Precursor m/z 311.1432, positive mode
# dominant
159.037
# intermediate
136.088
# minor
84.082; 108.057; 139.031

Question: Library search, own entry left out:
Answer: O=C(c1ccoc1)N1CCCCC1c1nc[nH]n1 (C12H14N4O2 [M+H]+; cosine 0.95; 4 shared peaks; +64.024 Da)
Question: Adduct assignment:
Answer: [M+H]+
Question: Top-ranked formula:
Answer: C13H16F2N6O
Question: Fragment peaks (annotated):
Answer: 159.037 C6H5F2N2O+
Question: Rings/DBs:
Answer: 8
Question: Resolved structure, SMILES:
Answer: O=C(c1ccn(CC(F)F)n1)N1CCCCC1c1nc[nH]n1
Question: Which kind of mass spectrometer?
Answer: Bruker timsTOF Pro 2
Question: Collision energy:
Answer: 40 eV
Question: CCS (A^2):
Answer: 167.9
